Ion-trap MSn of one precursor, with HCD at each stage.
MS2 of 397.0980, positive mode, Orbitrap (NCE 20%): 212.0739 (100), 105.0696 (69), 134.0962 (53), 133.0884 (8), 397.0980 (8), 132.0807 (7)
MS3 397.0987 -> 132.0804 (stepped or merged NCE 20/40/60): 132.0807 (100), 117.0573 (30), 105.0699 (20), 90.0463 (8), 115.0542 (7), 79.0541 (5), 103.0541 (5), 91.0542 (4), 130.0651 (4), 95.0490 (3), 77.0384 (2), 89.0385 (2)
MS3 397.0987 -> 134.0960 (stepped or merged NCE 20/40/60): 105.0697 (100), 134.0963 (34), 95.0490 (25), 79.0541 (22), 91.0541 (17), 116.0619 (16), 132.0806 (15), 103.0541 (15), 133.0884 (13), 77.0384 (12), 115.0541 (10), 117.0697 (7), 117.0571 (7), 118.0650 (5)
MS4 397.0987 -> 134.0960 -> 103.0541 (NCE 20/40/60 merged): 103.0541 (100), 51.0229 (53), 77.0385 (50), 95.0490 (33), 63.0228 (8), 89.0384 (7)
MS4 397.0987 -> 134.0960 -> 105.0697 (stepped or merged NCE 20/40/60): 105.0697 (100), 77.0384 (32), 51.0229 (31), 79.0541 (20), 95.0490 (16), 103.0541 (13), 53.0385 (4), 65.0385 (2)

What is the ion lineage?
C18H22ClN2O4S+ -(C9H12ClNO4S)-> C9H10N+
C18H22ClN2O4S+ -(C9H10ClNO4S)-> C9H12N+ -(CH5N)-> C8H7+
C18H22ClN2O4S+ -(C9H10ClNO4S)-> C9H12N+ -(CH3N)-> C8H9+
Q: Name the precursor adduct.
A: [M+H]+
Q: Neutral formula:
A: C18H21ClN2O4S
Q: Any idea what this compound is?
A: N-(3-chloro-4-methoxyphenyl)-2-[(methylsulfonyl)(2-phenylethyl)amino]acetamide
Q: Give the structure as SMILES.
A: COc1ccc(NC(=O)CN(CCc2ccccc2)S(C)(=O)=O)cc1Cl
